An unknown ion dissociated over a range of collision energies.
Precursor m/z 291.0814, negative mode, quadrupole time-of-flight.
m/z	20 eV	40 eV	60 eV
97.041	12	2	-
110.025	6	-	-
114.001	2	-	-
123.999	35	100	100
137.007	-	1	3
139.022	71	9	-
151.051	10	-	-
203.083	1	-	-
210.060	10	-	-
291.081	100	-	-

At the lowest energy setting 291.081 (C14H15N2O3S-) is the base peak; at the highest, 123.999 (C6H4OS-) is.
- Ion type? [M-H]-
- Annotated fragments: 151.051 C7H7N2O2-; 139.022 C7H7OS-; 123.999 C6H4OS-; 97.041 C4H5N2O-
- Neutral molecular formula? C14H16N2O3S
- SMILES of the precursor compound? Cc1cc(NC(=O)C(C)Sc2ccc(OC)cc2)on1
